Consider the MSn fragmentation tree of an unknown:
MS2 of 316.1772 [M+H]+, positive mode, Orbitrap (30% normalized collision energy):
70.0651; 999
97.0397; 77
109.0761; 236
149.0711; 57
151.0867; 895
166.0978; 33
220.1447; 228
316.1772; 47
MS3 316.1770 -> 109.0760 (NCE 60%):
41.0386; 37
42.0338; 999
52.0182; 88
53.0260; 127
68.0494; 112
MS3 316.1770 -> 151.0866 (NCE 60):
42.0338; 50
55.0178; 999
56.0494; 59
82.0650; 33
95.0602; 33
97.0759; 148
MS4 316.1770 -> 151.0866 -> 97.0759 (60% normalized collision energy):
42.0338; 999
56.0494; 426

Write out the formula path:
C16H22N5O2+ -(C10H13N3O2)-> C6H9N2+
C16H22N5O2+ -(C8H11N3O)-> C8H11N2O+ -(C3H2O)-> C5H9N2+
Determine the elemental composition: C16H21N5O2. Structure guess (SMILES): Cc1n[nH]c(C)c1CCC(=O)N1CCC(Oc2cccnn2)C1.
